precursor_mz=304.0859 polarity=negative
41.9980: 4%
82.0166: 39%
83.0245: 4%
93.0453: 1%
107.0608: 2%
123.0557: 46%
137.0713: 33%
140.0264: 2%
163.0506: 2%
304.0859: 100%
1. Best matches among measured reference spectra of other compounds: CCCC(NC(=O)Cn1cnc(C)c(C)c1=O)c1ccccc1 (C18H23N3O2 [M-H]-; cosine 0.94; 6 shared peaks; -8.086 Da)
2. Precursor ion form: [M-H]-
3. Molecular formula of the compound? C15H16ClN3O2
4. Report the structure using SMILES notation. Cc1ccc(NC(=O)Cn2cnc(C)c(C)c2=O)cc1Cl
5. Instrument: Orbitrap ID-X
6. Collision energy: merged NCE 20/45/60
